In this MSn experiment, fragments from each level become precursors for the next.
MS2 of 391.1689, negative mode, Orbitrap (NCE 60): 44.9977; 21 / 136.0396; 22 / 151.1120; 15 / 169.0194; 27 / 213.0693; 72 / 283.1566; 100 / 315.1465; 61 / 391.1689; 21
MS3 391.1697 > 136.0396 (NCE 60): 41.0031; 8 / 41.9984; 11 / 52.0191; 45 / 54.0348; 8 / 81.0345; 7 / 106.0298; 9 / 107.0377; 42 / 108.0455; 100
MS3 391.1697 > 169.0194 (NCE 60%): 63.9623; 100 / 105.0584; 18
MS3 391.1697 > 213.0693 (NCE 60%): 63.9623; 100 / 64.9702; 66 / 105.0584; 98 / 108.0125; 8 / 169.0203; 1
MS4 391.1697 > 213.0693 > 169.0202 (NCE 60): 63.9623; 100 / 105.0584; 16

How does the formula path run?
C20H27N2O4S- -(C13H20NO2)-> C7H7NO2S-
C20H27N2O4S- -(C11H14O2)-> C9H13N2O2S- -(C2H6N)-> C7H7NO2S-
Q: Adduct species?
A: [M-H]-
Q: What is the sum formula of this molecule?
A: C20H28N2O4S
Q: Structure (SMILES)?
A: Cc1ccc(S(=O)(=O)N(C)C)cc1NC(=O)C12CCC(C)(C(=O)C1)C2(C)C
